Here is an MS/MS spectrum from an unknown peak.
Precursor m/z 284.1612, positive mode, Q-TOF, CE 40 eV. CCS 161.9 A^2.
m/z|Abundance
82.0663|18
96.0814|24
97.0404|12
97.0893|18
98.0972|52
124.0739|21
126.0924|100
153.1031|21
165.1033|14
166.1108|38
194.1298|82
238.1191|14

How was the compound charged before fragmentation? [M+H]+
Assigned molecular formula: C13H21N3O4
Top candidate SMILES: O=C(Cn1nc(C)oc1=O)N1CCCCC1COCC
